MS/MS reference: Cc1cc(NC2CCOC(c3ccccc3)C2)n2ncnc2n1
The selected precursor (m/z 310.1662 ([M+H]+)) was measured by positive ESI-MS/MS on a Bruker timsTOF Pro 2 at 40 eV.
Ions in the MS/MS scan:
> 91.0544 12 (C7H7+)
> 108.0559 5
> 109.0511 14
> 131.0856 18 (C10H11+)
> 150.0778 41 (C6H8N5+)
> 176.0937 100 (C8H10N5+)
> 188.0936 23 (C9H10N5+)
> 206.1041 11 (C9H12N5O+)
Collision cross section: 178.9
